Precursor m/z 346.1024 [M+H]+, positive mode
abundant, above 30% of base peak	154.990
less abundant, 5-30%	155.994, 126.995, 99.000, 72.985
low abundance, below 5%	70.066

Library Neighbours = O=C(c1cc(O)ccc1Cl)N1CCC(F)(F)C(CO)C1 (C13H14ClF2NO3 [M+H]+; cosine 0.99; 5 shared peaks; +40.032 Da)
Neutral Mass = 345.0943
Candidate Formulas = C16H18ClF2NO3 (+2.3 ppm), C12H11F4N7O (-2.9 ppm), C11H18ClF6NO2 (+6.1 ppm); 81 CHNOPSFCl formulas within 10 ppm
Formula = C16H18ClF2NO3
Precursor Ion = C16H19ClF2NO3+
Groups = amide, benzene ring, pyrrolidine, aryl chloride
Smiles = C1C(OC(F)F)CCN1C(=O)c1ccc(OC2CCC2)cc1Cl
Instrument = Bruker timsTOF Pro 2
Collision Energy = 60 eV
Ccs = 179.3
